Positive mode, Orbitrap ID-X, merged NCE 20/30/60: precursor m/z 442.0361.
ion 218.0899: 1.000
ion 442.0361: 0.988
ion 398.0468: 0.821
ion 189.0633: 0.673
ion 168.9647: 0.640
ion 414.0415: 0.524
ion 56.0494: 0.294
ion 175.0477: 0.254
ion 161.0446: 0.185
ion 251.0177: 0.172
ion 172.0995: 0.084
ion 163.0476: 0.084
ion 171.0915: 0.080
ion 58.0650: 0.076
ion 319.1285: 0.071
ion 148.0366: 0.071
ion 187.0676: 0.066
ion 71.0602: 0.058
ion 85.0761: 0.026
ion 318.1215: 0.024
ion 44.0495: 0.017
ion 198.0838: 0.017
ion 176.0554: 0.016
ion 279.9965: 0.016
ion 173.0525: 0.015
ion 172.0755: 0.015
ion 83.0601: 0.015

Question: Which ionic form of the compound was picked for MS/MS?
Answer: [M+H]+
Question: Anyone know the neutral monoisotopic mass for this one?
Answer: 441.0300
Question: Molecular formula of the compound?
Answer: C18H15BrF3N3O2
Question: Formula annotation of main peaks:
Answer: 398.0468 C17H16BrF3N3+; 218.0899 C9H11F3N3+; 189.0633 C8H8F3N2+
Question: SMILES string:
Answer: O=C(Cc1ccccc1Br)N1CCN(c2ccnc(C(F)(F)F)c2)C(=O)C1
